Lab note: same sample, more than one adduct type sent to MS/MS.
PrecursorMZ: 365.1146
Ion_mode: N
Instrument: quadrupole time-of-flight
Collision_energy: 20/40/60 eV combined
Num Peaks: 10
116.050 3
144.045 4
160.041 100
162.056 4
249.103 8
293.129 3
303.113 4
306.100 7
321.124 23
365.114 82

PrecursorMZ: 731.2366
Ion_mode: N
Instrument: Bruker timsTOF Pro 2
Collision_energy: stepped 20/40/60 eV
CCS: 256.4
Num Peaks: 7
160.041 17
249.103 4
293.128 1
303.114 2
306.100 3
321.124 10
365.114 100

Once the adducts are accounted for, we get 366.1219 from 365.1146 as [M-H]-; 366.1219 from 731.2366 as [2M-H]-.
1. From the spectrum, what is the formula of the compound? C20H18N2O5
2. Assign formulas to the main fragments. from the [2M-H]- precursor, 365.114 C20H17N2O5-; 321.124 C19H17N2O3-; 249.103 C16H13N2O-; 160.041 C9H6NO2-
3. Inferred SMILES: CC1Oc2c(cccc2C(=O)N2CCc3c(cccc3C(=O)O)C2)NC1=O
4. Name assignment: 2-(2-methyl-3-oxo-3,4-dihydro-2H-1,4-benzoxazine-8-carbonyl)-1,2,3,4-tetrahydroisoquinoline-5-carboxylic acid
